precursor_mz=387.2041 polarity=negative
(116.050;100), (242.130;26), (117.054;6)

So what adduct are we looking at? [M+HCOO]-. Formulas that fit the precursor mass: C11H28ClFN8O (+0.1 ppm), C19H26N4O2 (+0.9 ppm), C14H29F3N4S (-1.8 ppm), C13H28F2N4O4 (-5.7 ppm); 33 CHNOPSFCl formulas within 10 ppm. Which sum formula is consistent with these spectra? C19H26N4O2. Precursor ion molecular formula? C20H27N4O4-. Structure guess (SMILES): CC(C)(C)NC(=O)N1CCC(NC(=O)c2cccc(CC#N)c2)CC1. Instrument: Bruker timsTOF Pro 2. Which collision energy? 60 eV. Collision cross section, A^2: 198.7.
